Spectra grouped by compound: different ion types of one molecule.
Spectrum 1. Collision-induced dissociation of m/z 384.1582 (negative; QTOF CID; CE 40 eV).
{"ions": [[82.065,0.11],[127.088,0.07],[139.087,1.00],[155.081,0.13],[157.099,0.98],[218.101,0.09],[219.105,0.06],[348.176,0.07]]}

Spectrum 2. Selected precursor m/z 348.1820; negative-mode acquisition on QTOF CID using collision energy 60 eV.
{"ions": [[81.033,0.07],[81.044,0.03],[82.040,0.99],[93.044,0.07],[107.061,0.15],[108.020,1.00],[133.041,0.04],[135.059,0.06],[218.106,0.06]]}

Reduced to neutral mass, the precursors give 349.1888 from 384.1582 as [M+Cl]-, 349.1893 from 348.1820 as [M-H]-.
1. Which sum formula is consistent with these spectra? C20H23N5O
2. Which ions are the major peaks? from the [M+Cl]- precursor, 139.087 C7H11N2O-
3. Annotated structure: Cn1cncc1CCC(=O)Nc1ccnn1C1CCCc2ccccc21
